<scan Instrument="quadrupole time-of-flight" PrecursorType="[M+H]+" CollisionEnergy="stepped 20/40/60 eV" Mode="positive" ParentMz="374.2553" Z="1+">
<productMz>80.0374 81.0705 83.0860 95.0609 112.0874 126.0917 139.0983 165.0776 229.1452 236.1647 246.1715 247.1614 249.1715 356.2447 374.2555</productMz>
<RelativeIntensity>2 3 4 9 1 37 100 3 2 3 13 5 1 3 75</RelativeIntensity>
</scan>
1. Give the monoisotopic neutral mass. 373.2478
2. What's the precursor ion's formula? C20H32N5O2+
3. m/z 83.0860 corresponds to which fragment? C6H11+
4. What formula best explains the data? C20H31N5O2
5. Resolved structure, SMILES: CN(C)c1cc(NC(=O)C2CCC(NC(=O)CC3CCCC3)CC2)ncn1
